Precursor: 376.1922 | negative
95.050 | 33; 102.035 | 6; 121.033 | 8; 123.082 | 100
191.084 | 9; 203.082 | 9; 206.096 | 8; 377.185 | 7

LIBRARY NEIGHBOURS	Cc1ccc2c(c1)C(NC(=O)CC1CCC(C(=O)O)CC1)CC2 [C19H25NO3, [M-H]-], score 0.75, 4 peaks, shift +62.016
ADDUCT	[M-H]-
FORMULA	C24H27NO3
PRECURSOR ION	C24H26NO3-
GROUPS	carboxylic acid; amide; benzene ring
SMILES	C(C(=O)N1Cc2ccccc2CC1c1ccccc1)C1CCC(C(=O)O)CC1
NAME	4-[2-oxo-2-(3-phenyl-1,2,3,4-tetrahydroisoquinolin-2-yl)ethyl]cyclohexane-1-carboxylic acid
INSTRUMENT	Bruker timsTOF Pro 2
COLLISION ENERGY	60 eV
CCS	193.3
